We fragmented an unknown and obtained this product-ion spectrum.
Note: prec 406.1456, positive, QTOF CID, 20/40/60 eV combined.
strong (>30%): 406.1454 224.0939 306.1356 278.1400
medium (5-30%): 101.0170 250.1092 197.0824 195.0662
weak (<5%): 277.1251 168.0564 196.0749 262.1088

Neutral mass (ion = [M+H]+): 406.1456 - 1.0073 = 405.1383 Da.
Taking C20H19N7OS from the 140 candidates at 10 ppm (+2.8 ppm error, RDBE 15).
Diagnostic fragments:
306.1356 C17H16N5O+, loss of C3H4N2S
278.1400 C16H16N5+, loss of C4H4N2OS
250.1092 C14H12N5+, loss of C6H8N2OS
224.0939 C12H10N5+, loss of C8H10N2OS
197.0824 C11H9N4+, loss of C9H11N3OS
195.0662 C11H7N4+, loss of C9H13N3OS
101.0170 C3H5N2S+, loss of C17H15N5O
The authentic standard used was 1-{1-phenyl-1H-pyrazolo[3,4-d]pyrimidin-4-yl}-N-(1,3-thiazol-2-yl)piperidine-4-carboxamide, C20H19N7OS, SMILES O=C(Nc1nccs1)C1CCN(c2ncnc3c2cnn3-c2ccccc2)CC1.
